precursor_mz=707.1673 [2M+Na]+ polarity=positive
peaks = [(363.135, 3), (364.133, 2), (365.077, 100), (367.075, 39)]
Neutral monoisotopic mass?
342.0884
What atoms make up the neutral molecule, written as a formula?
C17H15ClN4O2
Looking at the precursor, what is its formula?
C34H30Cl2N8NaO4+
Instrument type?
Bruker timsTOF Pro 2
Collision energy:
20/40/60 eV combined
Collision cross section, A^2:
264.0
